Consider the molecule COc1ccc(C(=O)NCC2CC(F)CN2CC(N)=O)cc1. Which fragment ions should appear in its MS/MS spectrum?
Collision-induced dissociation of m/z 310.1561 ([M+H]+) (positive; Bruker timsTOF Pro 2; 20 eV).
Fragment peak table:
310.1567	100	C15H21FN3O3+
265.1352	82	C14H18FN2O2+
135.0445	76	C8H7O2+
159.0943	17	C7H12FN2O+
158.1094	11	C7H13FN3+
290.1512	3	C15H20N3O3+
245.1298	3
94.0661	2
Collision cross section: 172.3
